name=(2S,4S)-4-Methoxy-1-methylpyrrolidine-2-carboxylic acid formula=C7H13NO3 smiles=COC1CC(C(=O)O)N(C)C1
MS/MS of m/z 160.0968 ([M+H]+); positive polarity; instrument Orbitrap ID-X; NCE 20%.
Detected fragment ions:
114.0913  100
82.0650  29
160.0971  25
128.0707  6
100.0756  2
